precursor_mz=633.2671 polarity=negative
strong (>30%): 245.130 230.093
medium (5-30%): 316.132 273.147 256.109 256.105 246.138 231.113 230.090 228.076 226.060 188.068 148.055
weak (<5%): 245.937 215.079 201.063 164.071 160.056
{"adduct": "[2M-H]-", "neutral_mass": "317.1376", "formula": "C16H19N3O4", "groups": "carboxylic acid; amide; benzene ring; pyrazole", "smiles": "c1cc(OCC)ccc1C(=O)Nc1cnn(C(C)(C)C(=O)O)c1", "instrument": "Bruker timsTOF Pro 2", "collision_energy": "60 eV", "ccs": "251.4"}
